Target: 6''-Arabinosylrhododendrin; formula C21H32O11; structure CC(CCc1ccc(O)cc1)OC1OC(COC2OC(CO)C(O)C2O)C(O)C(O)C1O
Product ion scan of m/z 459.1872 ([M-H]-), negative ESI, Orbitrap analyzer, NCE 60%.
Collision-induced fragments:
s (>30%): m/z 59.0135 [C2H3O2-], 71.0135 [C3H3O2-], 165.0919 [C10H13O2-]
m (5-30%): m/z 55.0185 [C3H3O-], 73.0291 [C3H5O2-], 83.0135 [C4H3O2-], 85.0292 [C4H5O2-], 101.0241 [C4H5O3-], 113.0242 [C5H5O3-]
w (<5%): m/z 44.9978 [CHO2-], 57.0342 [C3H5O-], 86.0007 [C3H2O3-], 89.0241 [C3H5O3-], 95.0136 [C5H3O2-], 99.0084 [C4H3O3-], 106.0420 [C7H6O-]
